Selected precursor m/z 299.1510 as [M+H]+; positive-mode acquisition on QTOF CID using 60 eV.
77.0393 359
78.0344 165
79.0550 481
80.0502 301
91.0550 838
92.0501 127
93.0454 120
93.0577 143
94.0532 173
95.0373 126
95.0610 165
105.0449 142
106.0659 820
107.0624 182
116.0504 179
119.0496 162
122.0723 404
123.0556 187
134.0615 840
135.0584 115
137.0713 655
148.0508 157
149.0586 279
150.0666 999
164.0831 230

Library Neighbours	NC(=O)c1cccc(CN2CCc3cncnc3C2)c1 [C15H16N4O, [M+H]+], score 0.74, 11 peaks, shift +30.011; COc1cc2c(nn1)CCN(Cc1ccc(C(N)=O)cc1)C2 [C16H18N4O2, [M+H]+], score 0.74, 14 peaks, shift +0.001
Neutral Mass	298.1430
Formula	C16H18N4O2
Fragments	150.0666 C7H8N3O+, 134.0615 C8H8NO+, 91.0550 C7H7+
Smiles	COc1cc2c(nn1)CCN(Cc1cccc(C(N)=O)c1)C2
